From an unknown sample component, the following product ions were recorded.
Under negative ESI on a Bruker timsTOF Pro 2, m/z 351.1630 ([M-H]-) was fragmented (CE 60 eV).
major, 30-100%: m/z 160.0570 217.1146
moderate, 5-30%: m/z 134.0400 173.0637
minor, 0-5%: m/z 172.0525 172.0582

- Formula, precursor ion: C20H20FN4O-
- Assign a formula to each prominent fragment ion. 217.1146 C13H14FN2-; 173.0637 C11H8FN-; 160.0570 C10H7FN-; 134.0400 C8H5FN-
- Which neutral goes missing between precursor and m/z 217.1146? C7H6N2O
- Empirical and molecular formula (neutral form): C20H21FN4O
- Unsaturation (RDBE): 12
- Groups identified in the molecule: amide; benzene ring; indole; piperidine; pyrazole; aryl fluoride
- Elucidated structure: Fc1ccc2[nH]cc(C3CCN(C(=O)c4n[nH]c5c4CCC5)CC3)c2c1
- Proper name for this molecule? 3-(1-{1H,4H,5H,6H-cyclopenta[c]pyrazole-3-carbonyl}piperidin-4-yl)-5-fluoro-1H-indole
